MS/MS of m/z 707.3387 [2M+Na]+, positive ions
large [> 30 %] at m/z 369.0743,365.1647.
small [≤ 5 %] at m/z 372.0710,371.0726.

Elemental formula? C17H24F2N2O3
Instrument: Bruker timsTOF Pro 2
Which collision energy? 40 eV
CCS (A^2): 253.9
